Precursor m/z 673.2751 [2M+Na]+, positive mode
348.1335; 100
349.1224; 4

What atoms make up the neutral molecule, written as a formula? C18H19N3O3
Instrument: Bruker timsTOF Pro 2
Which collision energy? 40 eV
CCS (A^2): 255.7
